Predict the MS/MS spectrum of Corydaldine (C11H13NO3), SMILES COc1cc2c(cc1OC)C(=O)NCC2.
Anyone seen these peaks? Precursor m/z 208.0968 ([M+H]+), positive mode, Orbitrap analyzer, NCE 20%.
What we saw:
strong (>30%): 165.091 [C10H13O2+] 208.097 [C11H14NO3+]
weak (<5%): 150.067 [C9H10O2+]
